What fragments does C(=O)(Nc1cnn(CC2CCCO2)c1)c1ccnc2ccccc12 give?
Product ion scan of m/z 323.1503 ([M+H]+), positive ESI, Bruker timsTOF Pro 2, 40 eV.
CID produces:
{"peak_list": [[128.050,34,"C9H6N+"],[129.058,100,"C9H7N+"],[146.061,8],[156.045,40,"C10H6NO+"],[222.067,5,"C13H8N3O+"],[239.094,31,"C13H11N4O+"],[251.094,6,"C14H11N4O+"],[323.151,10,"C18H19N4O2+"]]}
